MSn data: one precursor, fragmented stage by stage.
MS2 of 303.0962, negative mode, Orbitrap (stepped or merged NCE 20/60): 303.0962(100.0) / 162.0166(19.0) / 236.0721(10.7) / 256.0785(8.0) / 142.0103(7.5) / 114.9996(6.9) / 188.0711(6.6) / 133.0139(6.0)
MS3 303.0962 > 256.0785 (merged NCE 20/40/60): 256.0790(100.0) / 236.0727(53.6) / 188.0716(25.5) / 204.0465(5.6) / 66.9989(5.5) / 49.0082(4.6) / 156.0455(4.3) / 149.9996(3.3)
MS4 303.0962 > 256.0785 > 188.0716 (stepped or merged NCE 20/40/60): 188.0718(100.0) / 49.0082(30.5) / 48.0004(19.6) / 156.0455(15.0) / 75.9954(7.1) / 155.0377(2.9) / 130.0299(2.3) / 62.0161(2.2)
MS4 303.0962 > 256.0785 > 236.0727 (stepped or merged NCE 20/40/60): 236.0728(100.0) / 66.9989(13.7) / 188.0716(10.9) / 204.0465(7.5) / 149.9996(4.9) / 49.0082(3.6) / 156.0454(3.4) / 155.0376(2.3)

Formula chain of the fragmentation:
C13H14F3N2O3- -(CH2FN)-> C12H12F2NO3- -(CH2F2O)-> C11H10NO2-
C13H14F3N2O3- -(CH2FN)-> C12H12F2NO3- -(FH)-> C12H11FNO3-
adduct	[M-H]-
formula	C13H15F3N2O3
smiles	COC1CCN(C(=O)c2cc(C(F)(F)F)c[nH]c2=O)CC1
